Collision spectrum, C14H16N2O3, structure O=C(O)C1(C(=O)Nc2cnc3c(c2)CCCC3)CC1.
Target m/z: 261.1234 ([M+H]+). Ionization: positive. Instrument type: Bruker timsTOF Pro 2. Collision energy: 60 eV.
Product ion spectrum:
175.0868:100 C10H11N2O+, 173.0714:9 C10H9N2O+, 159.0551:9 C9H7N2O+, 149.1078:16 C9H13N2+, 147.0559:74 C8H7N2O+, 133.0401:37 C7H5N2O+, 132.0804:5 C9H10N+, 121.0763:6 C7H9N2+, 107.0611:10 C6H7N2+, 105.0443:6 C6H5N2+, 93.0572:6 C6H7N+, 78.0337:5 C5H4N+
